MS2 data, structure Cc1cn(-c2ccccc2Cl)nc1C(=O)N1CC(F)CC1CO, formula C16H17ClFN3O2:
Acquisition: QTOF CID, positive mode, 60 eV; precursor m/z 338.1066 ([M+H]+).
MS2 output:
high [30-100%]	155.0612 / 219.0330
mid [5-30%]	102.0719 [C5H9FN+] / 111.0000 [C6H4Cl+] / 128.0501 [C6H7FNO+] / 129.0576 / 138.0111 / 151.0184 / 162.0112 / 164.0269
low [0-5%]	82.0657 [C5H8N+] / 130.0650 / 139.0085 / 150.0110 / 176.0141 / 184.0639
Collision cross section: 176.7
